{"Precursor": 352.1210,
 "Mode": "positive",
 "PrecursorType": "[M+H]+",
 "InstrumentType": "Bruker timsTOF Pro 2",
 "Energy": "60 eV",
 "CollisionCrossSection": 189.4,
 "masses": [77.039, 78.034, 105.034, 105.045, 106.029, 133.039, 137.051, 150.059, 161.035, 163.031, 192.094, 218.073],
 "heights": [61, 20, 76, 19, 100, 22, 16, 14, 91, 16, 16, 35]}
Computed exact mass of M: 351.1132
Which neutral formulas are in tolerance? C13H17F4N5S (-1.0 ppm), C12H20Cl2FN7 (-1.1 ppm), C18H14FN5O2 (+1.6 ppm), C9H20ClF2N5O5 (+4.6 ppm), C12H25Cl2F2N3S (+6.5 ppm); 79 CHNOPSFCl formulas within 10 ppm
Anyone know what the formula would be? C18H14FN5O2
Which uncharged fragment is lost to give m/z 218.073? C7H6N2O
Write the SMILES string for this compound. Cc1cnn(-c2ccc(NC(=O)c3cc(-c4ccco4)[nH]n3)cc2F)c1
